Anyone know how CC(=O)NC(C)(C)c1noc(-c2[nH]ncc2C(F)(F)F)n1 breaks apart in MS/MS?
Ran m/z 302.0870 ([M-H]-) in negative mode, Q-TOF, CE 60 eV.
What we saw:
{65.9987, 2.9} {88.0010, 39.2} {90.0102, 34.2} {107.0054, 3.9} {108.0067, 22.4} {111.0002, 19.0} {133.0022, 14.7}[C4F3N2-] {135.0095, 8.1} {138.0112, 100.0} {160.0131, 12.0} {183.0124, 17.4}[C6HF2N4O-]
